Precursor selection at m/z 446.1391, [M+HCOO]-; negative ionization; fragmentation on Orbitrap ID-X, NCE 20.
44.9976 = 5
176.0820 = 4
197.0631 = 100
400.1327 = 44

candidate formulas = C20H23N3O4S (-0.1 ppm), C14H22F3N3O7 (-0.2 ppm), C20H29ClFNS2 (-1.2 ppm), C14H24N7O3PS (+2.5 ppm), C22H25Cl2N3 (-4.1 ppm); 71 CHNOPSFCl formulas within 5 ppm
formula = C20H23N3O4S
smiles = CC(C)S(=O)(=O)c1ccc(CC(=O)NCc2ccc(-c3ccnn3C)o2)cc1
